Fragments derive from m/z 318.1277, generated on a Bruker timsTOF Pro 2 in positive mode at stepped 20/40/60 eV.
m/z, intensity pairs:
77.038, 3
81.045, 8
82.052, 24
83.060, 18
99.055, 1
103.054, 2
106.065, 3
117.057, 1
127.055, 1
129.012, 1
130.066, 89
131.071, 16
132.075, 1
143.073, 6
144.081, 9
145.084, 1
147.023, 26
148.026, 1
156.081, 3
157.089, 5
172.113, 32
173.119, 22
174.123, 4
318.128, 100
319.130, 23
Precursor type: [M+H]+. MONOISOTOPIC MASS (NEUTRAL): 317.1198. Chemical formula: C16H19N3O2S. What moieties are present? aniline nitrogen, sulfonamide, benzene ring, pyrazole. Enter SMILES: C1CCCC12CN(S(=O)(=O)c1cnn(C)c1)c1ccccc12.
